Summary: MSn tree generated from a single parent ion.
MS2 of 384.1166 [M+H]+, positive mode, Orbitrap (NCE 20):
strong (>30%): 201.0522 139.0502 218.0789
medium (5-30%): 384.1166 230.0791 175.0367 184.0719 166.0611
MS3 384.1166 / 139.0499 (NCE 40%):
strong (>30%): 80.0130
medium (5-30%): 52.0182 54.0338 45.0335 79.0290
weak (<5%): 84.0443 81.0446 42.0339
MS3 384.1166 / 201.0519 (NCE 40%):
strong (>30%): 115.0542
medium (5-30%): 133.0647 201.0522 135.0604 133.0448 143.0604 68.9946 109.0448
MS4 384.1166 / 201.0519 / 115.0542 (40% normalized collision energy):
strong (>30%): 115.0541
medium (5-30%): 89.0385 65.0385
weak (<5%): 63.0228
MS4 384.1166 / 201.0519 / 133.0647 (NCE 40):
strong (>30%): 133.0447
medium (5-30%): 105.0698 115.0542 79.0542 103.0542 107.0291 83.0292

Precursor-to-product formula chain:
C17H17F3N3O4+, minus C11H10F3NO2 gives C6H7N2O2+
C17H17F3N3O4+, minus C7H9N3O3 gives C10H8F3O+, minus CHF3O gives C9H7+
FORMULA	C17H16F3N3O4
SMILES	COC(=O)c1cnn(CC(=O)NC2(c3ccc(OC(F)(F)F)cc3)CC2)c1
